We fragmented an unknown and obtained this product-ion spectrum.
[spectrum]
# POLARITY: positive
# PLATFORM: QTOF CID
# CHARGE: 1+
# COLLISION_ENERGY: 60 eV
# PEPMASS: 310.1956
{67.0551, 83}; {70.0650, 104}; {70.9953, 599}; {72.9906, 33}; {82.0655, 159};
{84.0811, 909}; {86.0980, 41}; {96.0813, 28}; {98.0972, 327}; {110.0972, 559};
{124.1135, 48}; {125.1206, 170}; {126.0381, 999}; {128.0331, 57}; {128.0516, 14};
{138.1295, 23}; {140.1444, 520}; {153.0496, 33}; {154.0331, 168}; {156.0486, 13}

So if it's [M+H]+, the molecule itself is 310.1956 - 1.0073 = 309.1883 Da.
Formula: C16H27N3OS, +2.7 ppm, RDBE 5 (one of 17 candidates at 10 ppm).
Major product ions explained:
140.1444 C9H18N+, loss of C7H10N2OS
126.0381 C6H8NS+, loss of C10H20N2O
110.0972 C7H12N+, loss of C9H16N2OS
98.0972 C6H12N+, loss of C10H16N2OS
84.0811 C5H10N+, loss of C11H18N2OS; tetrahydropyridinium (piperidine type)
Interpreted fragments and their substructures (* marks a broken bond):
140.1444 *C1CCN(CC(C)C)CC1
126.0381 *Cc1csc(CC)n1
So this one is 2-(2-ethyl-1,3-thiazol-4-yl)-N-[1-(2-methylpropyl)piperidin-4-yl]acetamide, C16H27N3OS, with SMILES C(C)(C)CN1CCC(NC(=O)Cc2csc(CC)n2)CC1.
